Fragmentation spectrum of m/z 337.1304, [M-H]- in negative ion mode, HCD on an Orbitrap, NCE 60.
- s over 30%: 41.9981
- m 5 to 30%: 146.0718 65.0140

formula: C18H18N4O3
fragments: 146.0718 C8H8N3-; 41.9981 CNO-
diagnostic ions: 41.9981 = cyanate
groups: carboxylic acid, amide, benzene ring, pyrazole, pyrimidine
smiles: Cc1cc(C)n2ncc(C(=O)NCC(C(=O)O)c3ccccc3)c2n1
